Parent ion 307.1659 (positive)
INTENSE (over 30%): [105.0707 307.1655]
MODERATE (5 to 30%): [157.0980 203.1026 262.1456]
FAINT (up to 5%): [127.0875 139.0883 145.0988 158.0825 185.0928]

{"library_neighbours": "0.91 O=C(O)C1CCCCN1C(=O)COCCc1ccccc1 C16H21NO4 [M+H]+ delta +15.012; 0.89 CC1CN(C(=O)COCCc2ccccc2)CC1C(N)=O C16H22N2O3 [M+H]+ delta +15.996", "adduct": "[M+H]+", "candidate_formulas": "C16H22N2O4 (+2.2 ppm), C11H23ClN6O2 (+5.0 ppm), C15H25F2O2P (+8.5 ppm); 24 CHNOPSFCl formulas within 10 ppm", "formula": "C16H22N2O4", "fragments": "203.1026 C8H15N2O4+; 157.0980 C7H13N2O2+; 105.0707 C8H9+", "groups": "amide; alcohol; benzene ring; piperidine", "smiles": "C(OCCc1ccccc1)C(=O)N1CCCC(O)(C(N)=O)C1", "instrument": "Bruker timsTOF Pro 2", "collision_energy": "20 eV", "ccs": "168.3"}
